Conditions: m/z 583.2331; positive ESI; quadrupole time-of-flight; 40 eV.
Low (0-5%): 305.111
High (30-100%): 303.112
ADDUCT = [2M+Na]+
NEUTRAL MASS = 280.1223
FORMULA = C14H17FN2O3
PRECURSOR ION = C28H34F2N4NaO6+
FRAGMENTS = 303.112 C14H17FN2NaO3+
